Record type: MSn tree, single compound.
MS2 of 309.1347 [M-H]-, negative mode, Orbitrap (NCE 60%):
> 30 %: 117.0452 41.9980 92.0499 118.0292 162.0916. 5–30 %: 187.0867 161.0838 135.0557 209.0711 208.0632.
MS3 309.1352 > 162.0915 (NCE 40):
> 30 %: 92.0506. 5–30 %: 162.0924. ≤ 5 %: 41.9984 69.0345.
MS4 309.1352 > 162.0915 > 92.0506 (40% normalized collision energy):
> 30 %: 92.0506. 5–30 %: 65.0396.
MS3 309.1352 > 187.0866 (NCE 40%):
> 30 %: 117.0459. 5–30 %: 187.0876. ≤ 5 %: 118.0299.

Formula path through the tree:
C17H17N4O2- -(C7H5N3O)-> C10H12NO- -(C4H6O)-> C6H6N-
C17H17N4O2- -(C6H6N2O)-> C11H11N2O-
Formula: C17H18N4O2
Smiles: CCCC(=O)Nc1ccc(C(=O)NN=Cc2cccnc2)cc1
